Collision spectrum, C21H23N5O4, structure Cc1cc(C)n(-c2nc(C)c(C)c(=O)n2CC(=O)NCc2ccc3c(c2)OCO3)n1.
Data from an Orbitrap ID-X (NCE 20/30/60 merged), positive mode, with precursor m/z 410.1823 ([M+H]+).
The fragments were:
- 97.0756;7
- 109.0756;20
- 123.0549;5
- 135.0438;100
- 219.1240;18
- 231.1240;11
- 259.1188;25
- 410.1819;67
